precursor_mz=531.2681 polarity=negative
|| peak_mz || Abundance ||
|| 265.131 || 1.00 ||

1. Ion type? [2M-H]-
2. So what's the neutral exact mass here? 266.1379
3. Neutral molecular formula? C12H18N4O3
4. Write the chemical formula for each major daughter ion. 265.131 C12H17N4O3-
5. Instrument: Bruker timsTOF Pro 2
6. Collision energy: 20 eV
7. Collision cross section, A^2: 224.5
